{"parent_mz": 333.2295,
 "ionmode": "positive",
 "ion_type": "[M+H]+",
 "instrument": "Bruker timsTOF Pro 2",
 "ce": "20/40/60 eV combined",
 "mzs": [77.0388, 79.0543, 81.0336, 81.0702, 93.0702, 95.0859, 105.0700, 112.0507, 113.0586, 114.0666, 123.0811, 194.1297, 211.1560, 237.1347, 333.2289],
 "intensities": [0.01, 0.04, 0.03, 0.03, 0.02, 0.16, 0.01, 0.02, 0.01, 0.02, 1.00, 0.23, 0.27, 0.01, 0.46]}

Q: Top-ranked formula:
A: C18H28N4O2
Q: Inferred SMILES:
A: C1(NC(=O)C=C2CCCCC2)CCCCC1Cc1n[nH]c(=O)n1C
